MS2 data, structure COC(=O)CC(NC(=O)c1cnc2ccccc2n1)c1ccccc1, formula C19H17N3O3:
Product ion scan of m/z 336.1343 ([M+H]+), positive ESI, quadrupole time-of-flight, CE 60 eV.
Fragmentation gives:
m/z (Th),RA
121.0651,100
131.0607,72
77.0389,59
129.0451,52
104.0496,52
91.0545,47
102.0341,20
105.0337,14
103.0543,10
93.0700,9
103.0415,9
106.0649,6
119.0609,6
174.0667,6
146.0705,5
130.0405,3
79.0543,3
CCS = 186.8
